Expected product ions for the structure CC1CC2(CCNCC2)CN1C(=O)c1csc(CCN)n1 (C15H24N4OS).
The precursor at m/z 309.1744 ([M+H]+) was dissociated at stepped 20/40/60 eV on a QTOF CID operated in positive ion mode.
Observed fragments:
309.1748 | 100
131.0609 | 33
126.0013 | 27
155.0280 | 23
138.1281 | 15
280.1488 | 14
127.0329 | 8
104.0500 | 7
98.0062 | 5
96.0809 | 3
138.0011 | 3
109.1013 | 3
Ion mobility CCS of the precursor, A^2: 178.1
